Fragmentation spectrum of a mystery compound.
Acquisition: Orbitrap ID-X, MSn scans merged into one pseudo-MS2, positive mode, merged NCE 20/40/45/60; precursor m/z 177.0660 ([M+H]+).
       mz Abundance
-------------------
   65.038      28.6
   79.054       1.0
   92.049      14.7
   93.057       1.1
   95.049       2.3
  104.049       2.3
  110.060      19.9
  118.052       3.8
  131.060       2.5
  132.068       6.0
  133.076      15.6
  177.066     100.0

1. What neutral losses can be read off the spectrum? CO2 (carbon dioxide) to 133.076
2. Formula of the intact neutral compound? C9H8N2O2
3. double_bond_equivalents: 7
4. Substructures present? carboxylic acid; pyridine; imidazole
5. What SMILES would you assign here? Cc1ccc2ncc(C(=O)O)n2c1
